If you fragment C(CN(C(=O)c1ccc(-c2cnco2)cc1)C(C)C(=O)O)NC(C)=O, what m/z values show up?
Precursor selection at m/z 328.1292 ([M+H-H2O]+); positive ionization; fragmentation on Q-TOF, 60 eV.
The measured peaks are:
86.0608 9 C4H8NO+
89.0388 100 C7H5+
100.0764 4 C5H10NO+
116.0462 3
116.0491 22 C8H6N+
117.0326 8
126.0925 2
130.0649 4 C9H8N+
137.0217 2
144.0412 11
144.0474 9 C9H6NO+
172.0413 34 C10H6NO2+
172.0633 5 C10H8N2O+
173.0347 2
CCS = 174.7
